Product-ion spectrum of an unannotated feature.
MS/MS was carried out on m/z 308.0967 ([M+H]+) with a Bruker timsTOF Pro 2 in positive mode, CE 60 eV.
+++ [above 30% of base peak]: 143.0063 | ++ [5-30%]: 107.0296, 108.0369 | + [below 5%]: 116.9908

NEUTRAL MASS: 307.0888
PRECURSOR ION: C15H16ClFN3O+
FRAGMENTS: 143.0063 C7H5ClF+, 108.0369 C7H5F+, 107.0296 C7H4F+
FORMULA: C15H15ClFN3O
RDBE: 9
GROUPS: amide, benzene ring, pyrrolidine, pyrazole, aryl fluoride, aryl chloride
NAME: 1-[(2-chloro-6-fluorophenyl)methyl]-4-(pyrrolidine-1-carbonyl)-1H-pyrazole
SMILES: O=C(c1cnn(Cc2c(F)cccc2Cl)c1)N1CCCC1
